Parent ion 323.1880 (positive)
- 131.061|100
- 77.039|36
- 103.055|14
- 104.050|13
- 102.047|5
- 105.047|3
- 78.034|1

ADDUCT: [M+H]+
NEUTRAL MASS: 322.1794
CANDIDATE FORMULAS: C18H27ClN2O (-1.5 ppm), C19H22N4O (+4.2 ppm), C16H32ClO2P (-6.6 ppm), C16H28F2O2S (+9.1 ppm); 24 CHNOPSFCl formulas within 10 ppm
FORMULA: C19H22N4O
DIAGNOSTIC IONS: 77.039 = phenyl
SMILES: CCc1ccccc1NC(=O)CN(C)Cc1ccc2cn[nH]c2c1
INSTRUMENT: Bruker timsTOF Pro 2
COLLISION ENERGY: 60 eV
